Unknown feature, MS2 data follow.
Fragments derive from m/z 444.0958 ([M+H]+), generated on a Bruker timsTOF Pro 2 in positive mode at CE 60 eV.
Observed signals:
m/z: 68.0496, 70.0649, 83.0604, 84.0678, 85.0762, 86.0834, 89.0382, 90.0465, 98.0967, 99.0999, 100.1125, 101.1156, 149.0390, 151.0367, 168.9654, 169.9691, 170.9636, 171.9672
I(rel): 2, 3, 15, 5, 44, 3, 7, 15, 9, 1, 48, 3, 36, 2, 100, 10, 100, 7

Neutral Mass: 443.0878
Fragments: 168.9654 C7H6Br+, 100.1125 C6H14N+, 90.0465 C7H6+, 85.0762 C4H9N2+, 83.0604 C4H7N2+
Formula: C18H26BrN3O3S
Smiles: c1cc(CC(=O)N2CCN(S(=O)(=O)N3CCCCCC3)CC2)ccc1Br
